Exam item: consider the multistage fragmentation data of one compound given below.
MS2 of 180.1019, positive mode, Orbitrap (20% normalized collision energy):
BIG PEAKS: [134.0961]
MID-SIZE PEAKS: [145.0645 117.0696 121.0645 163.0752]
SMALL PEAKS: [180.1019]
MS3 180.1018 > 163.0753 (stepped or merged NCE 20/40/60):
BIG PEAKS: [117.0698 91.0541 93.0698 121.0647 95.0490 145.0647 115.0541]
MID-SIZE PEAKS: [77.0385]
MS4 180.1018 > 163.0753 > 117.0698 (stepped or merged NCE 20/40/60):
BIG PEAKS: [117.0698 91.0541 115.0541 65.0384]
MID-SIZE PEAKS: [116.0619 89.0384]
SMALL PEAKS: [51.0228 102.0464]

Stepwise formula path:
C10H14NO2+ -(H3N)-> C10H11O2+ -(CH2O2)-> C9H9+
- How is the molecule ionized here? [M+H]+
- Formula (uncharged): C10H13NO2
- Please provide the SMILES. c1cccc(C)c1CC(N)C(=O)O
- Structure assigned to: 2-Amino-3-(o-tolyl)propanoic acid
